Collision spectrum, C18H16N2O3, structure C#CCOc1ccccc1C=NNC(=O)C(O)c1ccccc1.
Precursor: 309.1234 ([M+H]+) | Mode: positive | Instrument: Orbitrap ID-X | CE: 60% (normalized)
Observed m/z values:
131.0490,"1000"
104.0492,"897"
103.0540,"696"
91.0539,"483"
132.0443,"422"
95.0489,"398"
105.0570,"391"
130.0650,"378"
115.0540,"261"
133.0520,"237"
159.0679,"236"
105.0445,"233"
131.0603,"229"
158.0600,"227"
79.0539,"218"
106.0649,"216"
